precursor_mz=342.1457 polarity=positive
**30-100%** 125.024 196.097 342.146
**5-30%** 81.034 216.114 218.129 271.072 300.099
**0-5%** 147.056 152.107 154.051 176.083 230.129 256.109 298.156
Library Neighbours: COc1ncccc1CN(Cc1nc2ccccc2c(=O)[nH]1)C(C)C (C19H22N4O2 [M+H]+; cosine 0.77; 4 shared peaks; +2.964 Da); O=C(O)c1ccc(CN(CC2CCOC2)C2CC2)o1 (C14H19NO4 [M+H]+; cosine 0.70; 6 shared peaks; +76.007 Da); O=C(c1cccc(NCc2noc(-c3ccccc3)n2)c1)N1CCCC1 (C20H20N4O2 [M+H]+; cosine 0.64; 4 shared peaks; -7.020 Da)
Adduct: [M+H]+
Neutral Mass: 341.1376
Candidate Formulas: C19H15N7 (-1.4 ppm), C10H21ClFN7O3 (+1.7 ppm), C18H19N3O4 (+2.5 ppm), C16H16FN7O (-4.7 ppm), C9H18F3N9S (+7.7 ppm); 55 CHNOPSFCl formulas within 10 ppm
Formula: C18H19N3O4
Fragments: 218.129 C12H16N3O+, 216.114 C12H14N3O+, 196.097 C10H14NO3+, 125.024 C6H5O3+, 81.034 C5H5O+
Groups: carboxylic acid, tertiary amine, benzene ring, furan, pyrimidine
Smiles: c12ccccc1nc(CN(Cc1ccc(C(=O)O)o1)C(C)C)[nH]c2=O
Instrument: Bruker timsTOF Pro 2
Collision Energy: 20 eV
Ccs: 176.1
